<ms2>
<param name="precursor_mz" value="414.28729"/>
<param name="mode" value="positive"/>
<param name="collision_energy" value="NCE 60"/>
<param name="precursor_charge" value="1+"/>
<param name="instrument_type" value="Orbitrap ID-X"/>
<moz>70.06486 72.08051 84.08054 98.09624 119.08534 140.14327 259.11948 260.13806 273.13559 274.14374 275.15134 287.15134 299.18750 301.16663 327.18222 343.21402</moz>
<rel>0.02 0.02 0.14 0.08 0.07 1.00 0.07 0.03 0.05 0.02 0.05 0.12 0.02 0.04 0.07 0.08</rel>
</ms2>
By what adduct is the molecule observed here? [M+H]+
Computed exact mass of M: 413.2791
What's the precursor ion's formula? C23H36N5O2+
Fragment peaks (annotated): 287.15134 C15H19N4O2+; 140.14327 C9H18N+; 84.08054 C5H10N+
Chemical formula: C23H35N5O2
How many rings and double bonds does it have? 9
Structure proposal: COc1cc2nc(N3CCCC3)nc(NCCCCCN3CCCC3)c2cc1OC
